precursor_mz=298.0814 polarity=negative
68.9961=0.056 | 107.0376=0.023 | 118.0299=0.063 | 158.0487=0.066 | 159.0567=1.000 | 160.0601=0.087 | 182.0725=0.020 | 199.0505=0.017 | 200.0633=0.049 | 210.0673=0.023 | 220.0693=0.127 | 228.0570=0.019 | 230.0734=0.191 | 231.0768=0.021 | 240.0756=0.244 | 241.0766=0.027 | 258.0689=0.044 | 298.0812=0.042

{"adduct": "[M-H]-", "candidate_formulas": "C13H12F3N3O2 (+1.7 ppm), C18H15ClFN (+3.2 ppm), C8H19ClN5O3P (-9.1 ppm), C11H11F6N3 (+9.9 ppm); 39 CHNOPSFCl formulas within 10 ppm", "formula": "C13H12F3N3O2", "smiles": "c1cnn(-c2ccc(OCC(=O)NCC(F)(F)F)cc2)c1", "instrument": "Bruker timsTOF Pro 2", "collision_energy": "stepped 20/40/60 eV", "ccs": "167.2"}
